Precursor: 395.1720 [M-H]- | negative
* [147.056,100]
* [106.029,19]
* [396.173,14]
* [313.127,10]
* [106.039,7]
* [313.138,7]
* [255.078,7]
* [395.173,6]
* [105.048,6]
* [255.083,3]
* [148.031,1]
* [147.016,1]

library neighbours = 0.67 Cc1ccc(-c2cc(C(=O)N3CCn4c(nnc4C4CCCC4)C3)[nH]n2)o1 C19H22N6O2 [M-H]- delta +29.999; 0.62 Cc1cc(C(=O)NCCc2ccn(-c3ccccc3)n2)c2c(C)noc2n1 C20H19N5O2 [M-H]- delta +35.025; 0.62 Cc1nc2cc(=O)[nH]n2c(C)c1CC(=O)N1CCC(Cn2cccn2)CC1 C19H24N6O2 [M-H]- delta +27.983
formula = C21H24N4O4
precursor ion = C21H23N4O4-
smiles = C1CN(C(=O)c2ccc(C)o2)CC1(C)CNC(=O)c1cc(-c2ccc(C)o2)n[nH]1
instrument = Bruker timsTOF Pro 2
collision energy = 40 eV
ccs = 215.7
